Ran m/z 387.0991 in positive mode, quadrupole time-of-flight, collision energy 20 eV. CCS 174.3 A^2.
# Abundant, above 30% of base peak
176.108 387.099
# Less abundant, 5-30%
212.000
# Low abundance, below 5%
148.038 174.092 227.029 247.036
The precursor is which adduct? [M+H]+
Formula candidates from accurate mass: C12H21ClFN4O5P (-1.0 ppm), C17H17F3N2O3S (+1.6 ppm), C13H16FN6O5P (+3.7 ppm), C12H23F4O5PS (-5.6 ppm); 182 CHNOPSFCl formulas within 10 ppm
What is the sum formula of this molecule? C17H17F3N2O3S
Precursor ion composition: C17H18F3N2O3S+
Q: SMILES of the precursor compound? CC1CN(S(=O)(=O)c2cccnc2C(F)(F)F)C(c2ccccc2)CO1
